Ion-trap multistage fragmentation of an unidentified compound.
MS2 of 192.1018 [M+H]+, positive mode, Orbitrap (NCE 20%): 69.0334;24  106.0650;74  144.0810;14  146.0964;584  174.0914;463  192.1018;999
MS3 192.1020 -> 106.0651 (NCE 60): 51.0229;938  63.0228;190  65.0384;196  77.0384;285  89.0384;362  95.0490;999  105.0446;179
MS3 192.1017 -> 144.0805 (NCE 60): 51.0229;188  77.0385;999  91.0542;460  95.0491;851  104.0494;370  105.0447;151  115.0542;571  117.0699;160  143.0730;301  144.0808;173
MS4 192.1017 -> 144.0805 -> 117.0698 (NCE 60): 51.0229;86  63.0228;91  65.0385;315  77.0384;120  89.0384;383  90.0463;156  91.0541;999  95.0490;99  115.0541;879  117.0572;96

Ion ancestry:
C11H14NO2+ -(C4H6O2)-> C7H8N+
C11H14NO2+ -(CH4O2)-> C10H10N+ -(CHN)-> C9H9+
1. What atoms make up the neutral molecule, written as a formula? C11H13NO2
2. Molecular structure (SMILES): C1CN(c2ccccc2)CC1C(=O)O
